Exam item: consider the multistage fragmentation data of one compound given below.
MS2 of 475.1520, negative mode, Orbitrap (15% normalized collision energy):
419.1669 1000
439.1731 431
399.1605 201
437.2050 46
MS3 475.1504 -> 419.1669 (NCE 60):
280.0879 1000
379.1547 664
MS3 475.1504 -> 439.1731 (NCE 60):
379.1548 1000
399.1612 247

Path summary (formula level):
C24H23ClF3N4O- -(ClFH2)-> C24H21F2N4O-
C24H23ClF3N4O- -(ClH)-> C24H22F3N4O-
Question: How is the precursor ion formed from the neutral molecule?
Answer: [M+Cl]-
Question: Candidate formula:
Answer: C24H23F3N4O
Question: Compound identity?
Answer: Nav1.1 activator 1
Question: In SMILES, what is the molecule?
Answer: CC(C)c1ccc(NC(=O)c2c(-c3cc(F)ccc3F)ccnc2N2CCC(F)C2)cn1
